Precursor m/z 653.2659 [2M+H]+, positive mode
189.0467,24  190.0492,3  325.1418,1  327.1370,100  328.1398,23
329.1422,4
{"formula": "C16H15FN6O", "instrument": "Bruker timsTOF Pro 2", "collision_energy": "20/40/60 eV combined", "ccs": "238.1"}
